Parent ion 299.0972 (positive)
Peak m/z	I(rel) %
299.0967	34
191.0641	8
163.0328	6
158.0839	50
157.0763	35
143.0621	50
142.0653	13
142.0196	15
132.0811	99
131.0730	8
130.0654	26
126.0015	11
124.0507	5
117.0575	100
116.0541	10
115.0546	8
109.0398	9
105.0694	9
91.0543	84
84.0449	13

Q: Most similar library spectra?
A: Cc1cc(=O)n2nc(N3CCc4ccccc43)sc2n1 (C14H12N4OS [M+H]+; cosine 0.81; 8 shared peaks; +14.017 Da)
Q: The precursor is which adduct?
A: [M+H]+
Q: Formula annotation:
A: C15H14N4OS
Q: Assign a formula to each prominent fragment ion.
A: 132.0811 C9H10N+; 130.0654 C9H8N+; 117.0575 C8H7N+; 105.0694 C8H9+; 91.0543 C7H7+
Q: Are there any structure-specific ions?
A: 91.0543 = benzyl/tropylium
Q: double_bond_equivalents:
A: 11
Q: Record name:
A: 7-methyl-2-(2-methyl-2,3-dihydro-1H-indol-1-yl)-5H-[1,3,4]thiadiazolo[3,2-a]pyrimidin-5-one
Q: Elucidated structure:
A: CC1Cc2ccccc2N1c1nn2c(=O)cc(C)nc2s1
Q: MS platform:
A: Bruker timsTOF Pro 2
Q: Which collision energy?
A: 40 eV
